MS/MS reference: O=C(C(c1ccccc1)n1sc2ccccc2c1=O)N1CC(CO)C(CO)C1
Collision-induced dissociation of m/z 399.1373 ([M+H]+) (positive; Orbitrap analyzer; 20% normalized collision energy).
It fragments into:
> 30 % at m/z 263.1390.
5–30 % at m/z 240.0479 [C14H10NOS+], 132.1017 [C6H14NO2+], 137.0054.
